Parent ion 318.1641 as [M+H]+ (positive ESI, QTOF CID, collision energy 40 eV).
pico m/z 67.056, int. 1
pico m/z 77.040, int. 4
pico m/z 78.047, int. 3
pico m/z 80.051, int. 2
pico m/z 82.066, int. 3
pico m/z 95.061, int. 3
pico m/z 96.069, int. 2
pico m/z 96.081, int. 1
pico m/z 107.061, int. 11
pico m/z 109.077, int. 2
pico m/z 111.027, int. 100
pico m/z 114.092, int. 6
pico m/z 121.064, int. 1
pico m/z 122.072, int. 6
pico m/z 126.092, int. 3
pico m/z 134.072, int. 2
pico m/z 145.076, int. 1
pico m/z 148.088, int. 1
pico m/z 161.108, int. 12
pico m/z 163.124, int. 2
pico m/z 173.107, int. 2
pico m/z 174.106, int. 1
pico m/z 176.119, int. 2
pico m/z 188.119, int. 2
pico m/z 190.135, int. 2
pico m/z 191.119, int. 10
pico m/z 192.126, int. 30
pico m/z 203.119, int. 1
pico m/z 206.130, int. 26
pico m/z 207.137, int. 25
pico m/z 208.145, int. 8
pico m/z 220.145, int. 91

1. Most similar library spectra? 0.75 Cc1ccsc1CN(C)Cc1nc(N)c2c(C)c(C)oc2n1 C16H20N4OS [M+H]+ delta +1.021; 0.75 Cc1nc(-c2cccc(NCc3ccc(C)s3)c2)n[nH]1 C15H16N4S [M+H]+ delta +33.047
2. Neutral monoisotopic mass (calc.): 317.1562
3. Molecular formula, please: C17H23N3OS
4. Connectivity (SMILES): Cc1ccc(CNc2ccc(N3CCC(CO)CC3)cn2)s1
5. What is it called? [1-(6-{[(5-methylthiophen-2-yl)methyl]amino}pyridin-3-yl)piperidin-4-yl]methanol
